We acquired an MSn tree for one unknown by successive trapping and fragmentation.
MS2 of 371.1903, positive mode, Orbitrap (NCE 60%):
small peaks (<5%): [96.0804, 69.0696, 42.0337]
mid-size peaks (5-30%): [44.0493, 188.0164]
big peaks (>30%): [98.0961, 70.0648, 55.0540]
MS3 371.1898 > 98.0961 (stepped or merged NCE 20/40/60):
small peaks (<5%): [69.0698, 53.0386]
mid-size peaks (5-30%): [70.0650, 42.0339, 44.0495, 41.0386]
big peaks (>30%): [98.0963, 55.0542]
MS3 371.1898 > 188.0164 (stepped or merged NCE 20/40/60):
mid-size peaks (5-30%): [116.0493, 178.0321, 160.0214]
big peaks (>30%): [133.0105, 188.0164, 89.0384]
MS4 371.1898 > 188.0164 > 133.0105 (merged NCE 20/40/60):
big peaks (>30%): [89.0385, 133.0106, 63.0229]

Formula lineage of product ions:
C20H27N4OS+ -(C14H15N3OS)-> C6H12N+
C20H27N4OS+ -(C10H21N3)-> C10H6NOS+ -(C2HNO)-> C8H5S+
What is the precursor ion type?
[M+H]+
Which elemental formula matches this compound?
C20H26N4OS
Structural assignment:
CN1CCC(N2CCN(C(=O)c3ccc(-c4cccs4)nc3)CC2)CC1
What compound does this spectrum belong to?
1-(1-METHYLPIPERIDIN-4-YL)-4-[6-(THIOPHEN-2-YL)PYRIDINE-3-CARBONYL]PIPERAZINE
